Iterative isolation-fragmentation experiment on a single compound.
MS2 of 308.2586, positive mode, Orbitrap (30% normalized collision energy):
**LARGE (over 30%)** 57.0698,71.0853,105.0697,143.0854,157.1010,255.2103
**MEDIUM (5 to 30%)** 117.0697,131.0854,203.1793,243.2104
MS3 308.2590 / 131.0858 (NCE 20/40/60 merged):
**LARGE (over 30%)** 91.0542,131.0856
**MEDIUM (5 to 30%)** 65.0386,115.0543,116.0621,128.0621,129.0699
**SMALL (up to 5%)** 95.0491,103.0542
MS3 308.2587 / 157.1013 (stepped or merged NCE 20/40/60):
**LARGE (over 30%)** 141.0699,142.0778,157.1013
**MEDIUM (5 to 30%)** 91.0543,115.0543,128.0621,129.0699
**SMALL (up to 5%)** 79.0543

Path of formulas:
C19H34NO2+, minus C9H23NO2 gives C10H11+
C19H34NO2+, minus C7H21NO2 gives C12H13+
ADDUCT: [M+H]+
FORMULA: C19H33NO2
CLASS: Organonitrogen compounds / Amines
NAME: Fingolimod
SMILES: CCCCCCCCc1ccc(CCC(N)(CO)CO)cc1
